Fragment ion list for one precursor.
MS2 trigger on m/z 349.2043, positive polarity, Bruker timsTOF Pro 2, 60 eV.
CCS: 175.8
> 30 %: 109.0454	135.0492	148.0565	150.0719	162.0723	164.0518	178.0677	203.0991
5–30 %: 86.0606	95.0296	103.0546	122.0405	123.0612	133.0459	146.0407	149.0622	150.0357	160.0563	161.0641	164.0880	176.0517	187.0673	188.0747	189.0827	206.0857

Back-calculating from [M+H]+, 349.2043 - 1.0073 yields a neutral mass of 348.1970 Da.
Neutral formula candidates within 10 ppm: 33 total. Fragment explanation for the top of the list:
C18H25FN4O2 +2.5 ppm, 96%
C13H28N6O3S +7.7 ppm, 77%
C23H25FN2 -9.1 ppm, 64%
Annotation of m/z 109.0454 as C7H6F+ requires C18H25FN4O2; C13H28N6O3S cannot supply it.
Fragment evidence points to C18H25FN4O2; deviation +2.5 ppm, 8 rings plus double bonds.
Assign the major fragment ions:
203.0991 C12H12FN2+, loss of C6H14N2O2
178.0677 C10H9FNO+, loss of C8H17N3O
164.0518 C9H7FNO+, loss of C9H19N3O
150.0719 C9H9FN+, loss of C9H17N3O2
135.0492 C8H6FN+, loss of C10H20N3O2
Portions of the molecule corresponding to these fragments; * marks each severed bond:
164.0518 *CCNC(=O)c1cc(F)ccc1*
Answer: 5-fluoro-2-(4-methylpiperazin-1-yl)-N-[2-(5-oxopyrrolidin-2-yl)ethyl]benzamide; C18H25FN4O2; CN1CCN(c2ccc(F)cc2C(=O)NCCC2CCC(=O)N2)CC1
